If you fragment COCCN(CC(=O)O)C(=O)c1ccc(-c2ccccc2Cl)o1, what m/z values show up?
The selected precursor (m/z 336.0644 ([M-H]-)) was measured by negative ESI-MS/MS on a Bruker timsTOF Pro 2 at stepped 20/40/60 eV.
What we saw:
(135.0004,3%) | (177.0110,100%) <C10H6ClO-> | (180.0668,5%) <C9H10NO3-> | (260.0481,4%) <C14H11ClNO2-> | (292.0743,72%) <C15H15ClNO3-> | (336.0642,27%) <C16H15ClNO5->
